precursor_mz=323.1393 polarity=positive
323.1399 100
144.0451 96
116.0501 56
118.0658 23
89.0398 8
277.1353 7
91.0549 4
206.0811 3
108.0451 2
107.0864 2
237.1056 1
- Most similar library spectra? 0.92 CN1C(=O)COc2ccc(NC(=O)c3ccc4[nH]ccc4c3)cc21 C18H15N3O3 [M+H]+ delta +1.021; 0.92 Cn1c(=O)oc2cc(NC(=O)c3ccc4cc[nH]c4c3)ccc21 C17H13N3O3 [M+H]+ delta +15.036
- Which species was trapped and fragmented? [M+H]+
- Formula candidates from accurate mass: C19H18N2O3 (+0.9 ppm), C18H23ClO3 (-4.8 ppm), C11H22F4N2O2S (-5.6 ppm), C12H15FN8O2 (+5.7 ppm), C8H20F2N4O7 (+6.3 ppm); 50 CHNOPSFCl formulas within 10 ppm
- Top-ranked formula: C19H18N2O3
- Identify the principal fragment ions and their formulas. 144.0451 C9H6NO+, 118.0658 C8H8N+, 116.0501 C8H6N+
- What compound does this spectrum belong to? 2-[4-(1H-indole-5-amido)phenyl]-2-methylpropanoic acid
- Assigned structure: CC(C)(C(=O)O)c1ccc(NC(=O)c2ccc3[nH]ccc3c2)cc1
- Instrument: Bruker timsTOF Pro 2
- Which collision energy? stepped 20/40/60 eV
- Collision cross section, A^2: 185.9
